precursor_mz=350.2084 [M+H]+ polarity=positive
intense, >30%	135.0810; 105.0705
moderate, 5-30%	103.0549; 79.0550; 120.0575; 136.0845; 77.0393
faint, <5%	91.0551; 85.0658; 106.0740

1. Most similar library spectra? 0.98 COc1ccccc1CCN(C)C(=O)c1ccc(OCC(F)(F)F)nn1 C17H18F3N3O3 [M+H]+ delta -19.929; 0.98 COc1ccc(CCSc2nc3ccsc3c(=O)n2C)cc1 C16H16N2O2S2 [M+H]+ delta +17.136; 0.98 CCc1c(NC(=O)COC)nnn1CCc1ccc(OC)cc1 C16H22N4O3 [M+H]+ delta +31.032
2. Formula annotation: C18H27N3O4
3. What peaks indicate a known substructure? 91.0551 = benzyl/tropylium; 77.0393 = phenyl
4. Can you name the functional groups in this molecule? amide; methoxy; urea; benzene ring
5. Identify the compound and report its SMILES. COc1ccc(CCNC(=O)C(C)NC(=O)NCC2CCCO2)cc1
6. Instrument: Bruker timsTOF Pro 2
7. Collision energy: 60 eV
8. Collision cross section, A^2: 184.2
